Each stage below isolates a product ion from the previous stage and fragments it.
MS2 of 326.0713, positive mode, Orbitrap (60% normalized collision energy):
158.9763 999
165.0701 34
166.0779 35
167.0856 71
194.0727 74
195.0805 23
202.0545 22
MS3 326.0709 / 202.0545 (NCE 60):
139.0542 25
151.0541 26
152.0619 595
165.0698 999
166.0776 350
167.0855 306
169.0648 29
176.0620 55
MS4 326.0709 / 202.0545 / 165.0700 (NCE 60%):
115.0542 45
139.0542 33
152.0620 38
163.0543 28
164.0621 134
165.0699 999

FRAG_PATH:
C16H18Cl2NO2+, minus C3H7ClNO2 gives C13H11Cl+, minus ClH2 gives C13H9+
{"adduct": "[M+H]+", "formula": "C16H17Cl2NO2", "smiles": "OCCNCc1cccc(OCc2ccc(Cl)cc2Cl)c1"}
